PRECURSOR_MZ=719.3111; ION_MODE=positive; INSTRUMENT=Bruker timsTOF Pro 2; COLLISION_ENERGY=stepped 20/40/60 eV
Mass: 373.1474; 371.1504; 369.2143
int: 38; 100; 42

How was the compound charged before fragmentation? [2M+Na]+. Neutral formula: C19H25ClN2O2. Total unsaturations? 8.
